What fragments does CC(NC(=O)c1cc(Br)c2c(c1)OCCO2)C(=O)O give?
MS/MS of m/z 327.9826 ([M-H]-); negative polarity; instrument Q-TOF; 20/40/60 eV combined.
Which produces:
{78.9182 74 / 148.0400 2 / 161.0109 3 / 204.0661 18 / 283.9923 14 / 327.9829 100}
CCS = 184.4
